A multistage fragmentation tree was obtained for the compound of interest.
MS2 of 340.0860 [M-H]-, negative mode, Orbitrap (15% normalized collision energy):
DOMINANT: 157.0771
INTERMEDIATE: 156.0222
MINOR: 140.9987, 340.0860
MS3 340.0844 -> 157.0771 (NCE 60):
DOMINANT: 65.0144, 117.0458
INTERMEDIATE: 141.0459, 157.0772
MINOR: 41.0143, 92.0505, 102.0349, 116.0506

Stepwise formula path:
C18H15ClN3O2- -(C8H6ClNO2)-> C10H9N2-
FORMULA	C18H16ClN3O2
CLASS	Organoheterocyclic compounds / Quinolines and derivatives
SMILES	COc1ccc(Cl)cc1NC(=O)Nc1cc(C)nc2ccccc12
